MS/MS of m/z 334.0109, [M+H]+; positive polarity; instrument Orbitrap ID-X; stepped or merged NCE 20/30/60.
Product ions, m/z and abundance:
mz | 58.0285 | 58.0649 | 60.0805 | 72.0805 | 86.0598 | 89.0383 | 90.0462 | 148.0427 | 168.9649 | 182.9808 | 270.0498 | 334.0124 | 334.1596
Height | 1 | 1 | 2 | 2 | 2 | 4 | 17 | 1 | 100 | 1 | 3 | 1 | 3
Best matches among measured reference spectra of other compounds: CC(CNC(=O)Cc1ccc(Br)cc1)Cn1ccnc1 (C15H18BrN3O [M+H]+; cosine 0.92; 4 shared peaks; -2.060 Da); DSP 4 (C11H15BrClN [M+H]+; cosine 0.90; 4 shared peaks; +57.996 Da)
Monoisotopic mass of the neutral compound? 333.0034
What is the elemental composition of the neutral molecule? C12H16BrNO3S
What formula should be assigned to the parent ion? C12H17BrNO3S+
Peak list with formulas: 168.9649 C7H6Br+; 90.0462 C7H6+; 89.0383 C7H5+
double_bond_equivalents: 5
Propose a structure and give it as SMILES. CCN(C)C(=O)CS(=O)(=O)Cc1ccc(Br)cc1
